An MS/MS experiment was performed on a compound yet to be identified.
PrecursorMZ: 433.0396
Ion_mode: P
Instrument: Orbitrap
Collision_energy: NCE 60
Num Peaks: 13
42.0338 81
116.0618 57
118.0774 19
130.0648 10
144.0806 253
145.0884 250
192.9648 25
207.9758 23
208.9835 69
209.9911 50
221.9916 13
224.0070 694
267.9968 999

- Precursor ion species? [M+H]+
- Determine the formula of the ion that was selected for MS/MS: C19H18BrN2O5+
- Top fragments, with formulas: 267.9968 C11H11BrNO2+, 224.0070 C10H11BrN+, 209.9911 C9H9BrN+, 208.9835 C9H8BrN+, 145.0884 C10H11N+, 144.0806 C10H10N+, 42.0338 C2H4N+
- Fragment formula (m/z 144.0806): C10H10N+
- Neutral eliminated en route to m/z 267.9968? C8H7NO3
- Candidate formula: C19H17BrN2O5
- Compound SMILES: COC(=O)N1CCc2ccc(Br)cc2C1C(=O)Nc1ccc2c(c1)OCO2
